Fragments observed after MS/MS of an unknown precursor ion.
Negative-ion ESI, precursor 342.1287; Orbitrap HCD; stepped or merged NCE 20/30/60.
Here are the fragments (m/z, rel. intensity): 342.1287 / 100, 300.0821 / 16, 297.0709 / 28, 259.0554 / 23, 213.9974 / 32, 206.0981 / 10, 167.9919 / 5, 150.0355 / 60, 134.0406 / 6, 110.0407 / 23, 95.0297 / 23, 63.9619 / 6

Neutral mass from [M-H]-: 342.1287 + 1.0073 = 343.1360 Da.
Against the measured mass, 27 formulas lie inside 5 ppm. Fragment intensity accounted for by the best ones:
C15H22FN3O3S -1.8 ppm, 100%
C13H16F3N7O -2.5 ppm, 82%
C16H26NO3PS -3.3 ppm, 74%
C15H20ClF2N5 -4.5 ppm, 91%
m/z 63.9619 cannot arise from C15H20ClF2N5, but from C15H22FN3O3S it is readily O2S-.
The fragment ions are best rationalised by C15H22FN3O3S (delta -1.8 ppm, RDBE 6).
Can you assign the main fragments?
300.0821 C12H15FN3O3S-, loss of C3H6
297.0709 C13H14FN2O3S-, loss of dimethylamine or ethylamine (C2H7N)
259.0554 C10H12FN2O3S-, loss of C5H9N
213.9974 C8H5FNO3S-, loss of C7H16N2
150.0355 C8H5FNO-, loss of C7H16N2O2S
110.0407 C6H5FN-, loss of C9H16N2O3S
95.0297 C6H4F-, loss of C9H17N3O3S
These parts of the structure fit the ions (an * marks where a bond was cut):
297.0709 *C(=O)CNc1ccc(F)cc1S(=O)(=O)NC1CC(C)C1
259.0554 *S(=O)(=O)c1cc(F)ccc1NCC(=O)N(C)C
213.9974 *C(=O)CNc1ccc(F)cc1S(*)(=O)=O
150.0355 *C(=O)CNc1ccc(F)cc1*
So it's CC1CC(NS(=O)(=O)c2cc(F)ccc2NCC(=O)N(C)C)C1, which fits C15H22FN3O3S.
